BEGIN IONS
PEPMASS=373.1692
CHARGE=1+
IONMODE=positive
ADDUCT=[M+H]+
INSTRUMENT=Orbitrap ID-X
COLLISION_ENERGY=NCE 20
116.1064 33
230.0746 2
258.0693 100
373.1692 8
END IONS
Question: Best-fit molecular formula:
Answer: C19H24N4O2S
Question: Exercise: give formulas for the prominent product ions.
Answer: 258.0693 C13H12N3OS+, 116.1064 C6H14NO+
Question: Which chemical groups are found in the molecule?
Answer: tertiary amine, benzene ring, morpholine, thiazole
Question: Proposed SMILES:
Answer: Cc1cccc(C(c2sc3nc(C)nn3c2O)N2CC(C)OC(C)C2)c1
